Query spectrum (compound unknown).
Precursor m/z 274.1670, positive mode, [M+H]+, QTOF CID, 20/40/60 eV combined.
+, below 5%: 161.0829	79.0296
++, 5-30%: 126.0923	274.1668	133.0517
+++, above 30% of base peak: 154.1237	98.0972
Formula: C14H19N5O
Smiles: N#Cc1nccnc1NCCCN1CCCCCC1=O
